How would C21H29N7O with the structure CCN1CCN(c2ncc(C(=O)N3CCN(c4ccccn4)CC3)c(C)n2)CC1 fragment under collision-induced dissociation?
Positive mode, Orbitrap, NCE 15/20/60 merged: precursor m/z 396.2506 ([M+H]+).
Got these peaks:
72.0807 2.0 C4H10N+
99.0916 4.1 C5H11N2+
112.0995 6.7 C6H12N2+
121.0396 11.0 C6H5N2O+
134.0712 2.8 C7H8N3+
150.1026 4.1 C8H12N3+
162.0662 20.2 C8H8N3O+
164.0820 3.2 C8H10N3O+
190.0977 2.9 C10H12N3O+
233.1398 100.0 C12H17N4O+
318.1078 2.6
396.2513 15.3 C21H30N7O+
